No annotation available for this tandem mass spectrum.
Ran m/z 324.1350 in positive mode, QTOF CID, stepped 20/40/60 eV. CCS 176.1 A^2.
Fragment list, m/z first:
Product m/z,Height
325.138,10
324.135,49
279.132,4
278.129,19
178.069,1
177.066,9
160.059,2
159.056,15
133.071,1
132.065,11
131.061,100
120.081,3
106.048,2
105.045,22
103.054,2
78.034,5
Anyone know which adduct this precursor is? [M+H]+. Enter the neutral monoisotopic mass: 323.1270. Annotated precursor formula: C18H18N3O3+. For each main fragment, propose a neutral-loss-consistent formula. 278.129 C17H16N3O+; 159.056 C9H7N2O+; 131.061 C8H7N2+; 120.081 C8H10N+. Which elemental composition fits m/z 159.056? C9H7N2O+. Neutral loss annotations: CH2O2 (formic acid (or H2O + CO)) to 278.129. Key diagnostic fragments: 120.081 = phenylalanine immonium. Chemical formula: C18H17N3O3. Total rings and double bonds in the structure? 12. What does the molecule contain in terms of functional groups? carboxylic acid; amide; benzene ring; pyridine; imidazole. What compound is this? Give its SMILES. O=C(Cc1cn2ccccc2n1)NC(Cc1ccccc1)C(=O)O.
